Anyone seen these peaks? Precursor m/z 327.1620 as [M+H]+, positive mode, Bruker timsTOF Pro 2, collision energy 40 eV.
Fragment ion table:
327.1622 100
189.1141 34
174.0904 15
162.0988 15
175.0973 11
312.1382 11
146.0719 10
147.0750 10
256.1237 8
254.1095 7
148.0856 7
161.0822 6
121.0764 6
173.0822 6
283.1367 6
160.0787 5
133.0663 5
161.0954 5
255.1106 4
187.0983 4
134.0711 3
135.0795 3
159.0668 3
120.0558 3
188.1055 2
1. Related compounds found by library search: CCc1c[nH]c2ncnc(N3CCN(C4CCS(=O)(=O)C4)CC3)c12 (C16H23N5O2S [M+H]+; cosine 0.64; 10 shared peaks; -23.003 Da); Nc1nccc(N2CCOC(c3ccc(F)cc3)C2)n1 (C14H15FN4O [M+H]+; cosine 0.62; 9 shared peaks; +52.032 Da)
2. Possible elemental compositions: C18H19FN4O (+1.3 ppm), C11H16F2N10 (+6.1 ppm), C18H24F2OS (+9.6 ppm); 41 CHNOPSFCl formulas within 10 ppm
3. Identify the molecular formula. C18H19FN4O
4. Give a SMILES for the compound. Fc1ccccc1C1CN(c2ncnc3[nH]cc(CC)c23)CCO1
